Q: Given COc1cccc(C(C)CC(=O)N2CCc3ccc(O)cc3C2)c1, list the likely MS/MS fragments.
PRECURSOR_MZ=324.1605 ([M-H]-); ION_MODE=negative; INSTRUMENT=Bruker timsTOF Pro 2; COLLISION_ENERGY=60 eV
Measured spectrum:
+++ [30-100%]: [119.050 [C8H7O-] 131.038 [C8H5NO-] 144.045 [C9H6NO-] 146.061 [C9H8NO-]]
++ [5-30%]: [130.041 [C9H6O-] 132.046 [C8H6NO-] 133.065 [C9H9O-] 145.053 [C9H7NO-] 147.070 [C9H9NO-]]
+ [0-5%]: [117.034 [C8H5O-] 161.060 [C10H9O2-] 178.088 [C10H12NO2-]]
Collision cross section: 176.1
